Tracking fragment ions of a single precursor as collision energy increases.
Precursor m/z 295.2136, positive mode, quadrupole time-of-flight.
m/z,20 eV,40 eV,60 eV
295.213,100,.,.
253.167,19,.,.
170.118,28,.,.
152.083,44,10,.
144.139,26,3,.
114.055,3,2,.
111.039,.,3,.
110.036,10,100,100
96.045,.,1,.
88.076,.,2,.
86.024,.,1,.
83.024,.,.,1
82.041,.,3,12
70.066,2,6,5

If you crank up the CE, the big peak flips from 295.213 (C15H27N4O2+) to 110.036 (C4H4N3O+).
1. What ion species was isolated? [M+H]+
2. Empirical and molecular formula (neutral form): C15H26N4O2
3. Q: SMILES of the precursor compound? CC(C)COC1CCN(C(=O)Nc2cnn(C(C)C)c2)C1
